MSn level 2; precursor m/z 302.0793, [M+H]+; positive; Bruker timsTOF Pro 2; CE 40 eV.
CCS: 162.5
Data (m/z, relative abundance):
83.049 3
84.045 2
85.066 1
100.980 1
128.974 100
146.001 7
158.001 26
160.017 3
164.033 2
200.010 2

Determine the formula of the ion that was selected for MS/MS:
C13H17ClNO5+
Which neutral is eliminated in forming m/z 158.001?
C7H12O3
Best-fit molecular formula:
C13H16ClNO5
Calc. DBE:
6
Structure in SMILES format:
O=C(O)CCN(C(=O)c1ccc(Cl)o1)C1CCOCC1
